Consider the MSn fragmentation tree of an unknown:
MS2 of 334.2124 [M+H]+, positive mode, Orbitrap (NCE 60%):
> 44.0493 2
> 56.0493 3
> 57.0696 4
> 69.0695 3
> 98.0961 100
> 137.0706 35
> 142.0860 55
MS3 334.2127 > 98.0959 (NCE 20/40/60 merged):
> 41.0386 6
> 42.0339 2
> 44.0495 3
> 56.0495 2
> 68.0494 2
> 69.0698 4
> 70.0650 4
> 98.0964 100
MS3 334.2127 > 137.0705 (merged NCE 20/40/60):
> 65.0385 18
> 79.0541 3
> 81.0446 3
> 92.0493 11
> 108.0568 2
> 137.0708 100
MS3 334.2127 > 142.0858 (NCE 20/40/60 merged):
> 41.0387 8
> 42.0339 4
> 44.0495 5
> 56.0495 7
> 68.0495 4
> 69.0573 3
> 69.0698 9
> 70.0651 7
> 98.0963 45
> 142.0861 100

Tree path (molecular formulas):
C18H28N3O3+ -(C12H16N2O3)-> C6H12N+
C18H28N3O3+ -(C11H19NO2)-> C7H9N2O+
C18H28N3O3+ -(C11H16N2O)-> C7H12NO2+
Top-ranked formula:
C18H27N3O3
Enter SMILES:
CC(C)(C)OC(=O)N1CCC(COc2cc3c(nn2)CCC3)CC1
